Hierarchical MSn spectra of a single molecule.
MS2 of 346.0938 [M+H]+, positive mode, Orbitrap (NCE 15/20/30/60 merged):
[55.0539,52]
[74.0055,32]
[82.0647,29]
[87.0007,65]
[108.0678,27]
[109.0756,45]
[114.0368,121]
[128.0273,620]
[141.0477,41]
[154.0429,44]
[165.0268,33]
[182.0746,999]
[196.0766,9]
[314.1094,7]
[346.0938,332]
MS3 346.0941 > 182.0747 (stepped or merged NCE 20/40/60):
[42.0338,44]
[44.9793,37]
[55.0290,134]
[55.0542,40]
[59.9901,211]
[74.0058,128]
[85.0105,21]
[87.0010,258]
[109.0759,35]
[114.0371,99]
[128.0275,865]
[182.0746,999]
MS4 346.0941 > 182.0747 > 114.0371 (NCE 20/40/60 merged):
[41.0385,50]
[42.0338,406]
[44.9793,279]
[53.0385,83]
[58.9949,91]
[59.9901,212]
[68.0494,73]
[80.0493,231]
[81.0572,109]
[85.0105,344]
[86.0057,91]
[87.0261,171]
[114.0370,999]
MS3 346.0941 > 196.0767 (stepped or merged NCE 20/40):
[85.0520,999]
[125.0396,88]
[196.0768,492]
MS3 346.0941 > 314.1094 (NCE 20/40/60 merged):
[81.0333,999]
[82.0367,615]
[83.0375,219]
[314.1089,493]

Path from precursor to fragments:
C13H15F3N5OS+ -(C5H3F3N2O)-> C8H12N3S+
Q: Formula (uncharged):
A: C13H14F3N5OS
Q: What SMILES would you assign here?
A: Cc1nsc(N2CCC(Oc3nccc(C(F)(F)F)n3)CC2)n1
